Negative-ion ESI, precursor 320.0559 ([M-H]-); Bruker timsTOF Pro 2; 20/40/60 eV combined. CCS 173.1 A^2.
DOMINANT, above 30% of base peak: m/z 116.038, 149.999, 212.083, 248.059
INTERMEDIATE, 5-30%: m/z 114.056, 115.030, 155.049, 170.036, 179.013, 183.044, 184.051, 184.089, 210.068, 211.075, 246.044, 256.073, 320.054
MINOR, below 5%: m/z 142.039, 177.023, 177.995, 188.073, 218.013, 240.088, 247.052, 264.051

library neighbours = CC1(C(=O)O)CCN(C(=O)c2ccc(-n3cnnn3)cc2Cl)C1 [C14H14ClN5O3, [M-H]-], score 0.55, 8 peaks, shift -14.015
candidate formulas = C13H12ClN5O3 (+1.0 ppm), C10H13ClFN5O4 (-2.6 ppm), C12H17Cl2N3O3 (-4.7 ppm), C10H12FN3O8 (+7.3 ppm), C8H18ClF2N5S2 (-8.9 ppm); 76 CHNOPSFCl formulas within 10 ppm
formula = C13H12ClN5O3
fragments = 188.073 C11H10NO2-, 179.013 C7H4ClN4-, 114.056 C5H8NO2-
smiles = O=C(O)C1CCCN1C(=O)c1ccc(-n2cnnn2)cc1Cl
